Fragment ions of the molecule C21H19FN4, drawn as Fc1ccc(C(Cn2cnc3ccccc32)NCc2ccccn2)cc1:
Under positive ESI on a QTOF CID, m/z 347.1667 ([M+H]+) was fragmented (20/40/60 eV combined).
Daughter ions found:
[92.0503,8] <C6H6N+> / [93.0581,13] / [109.0457,5] <C7H6F+> / [119.0613,4] <C7H7N2+> / [136.0568,11] <C8H7FN+> / [137.0643,50] <C8H8FN+> / [192.0815,5] <C14H10N+> / [212.0882,15] <C14H11FN+> / [229.1142,100] <C14H14FN2+> / [239.0984,4] <C15H12FN2+> / [347.1672,18] <C21H20FN4+>
Ion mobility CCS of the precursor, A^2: 180.0
